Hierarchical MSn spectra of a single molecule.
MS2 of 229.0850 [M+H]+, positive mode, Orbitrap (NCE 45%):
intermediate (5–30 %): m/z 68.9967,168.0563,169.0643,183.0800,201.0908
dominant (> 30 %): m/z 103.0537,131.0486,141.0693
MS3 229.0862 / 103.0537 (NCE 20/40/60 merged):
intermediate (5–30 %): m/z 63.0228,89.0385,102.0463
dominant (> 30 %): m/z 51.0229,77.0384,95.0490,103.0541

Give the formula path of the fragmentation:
C14H13O3+, minus C6H6O3 gives C8H7+
Formula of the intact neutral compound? C14H12O3. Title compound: Desmethoxyyangonin. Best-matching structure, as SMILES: COc1cc(C=Cc2ccccc2)oc(=O)c1.
